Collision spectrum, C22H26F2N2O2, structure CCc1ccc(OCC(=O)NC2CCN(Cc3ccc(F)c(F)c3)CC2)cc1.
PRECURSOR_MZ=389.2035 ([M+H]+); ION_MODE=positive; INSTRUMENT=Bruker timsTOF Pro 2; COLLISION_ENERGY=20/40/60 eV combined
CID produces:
strong (>30%): 127.0361 389.2054
medium (5-30%): 210.1096
weak (<5%): 82.0658 101.0202
CCS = 198.1
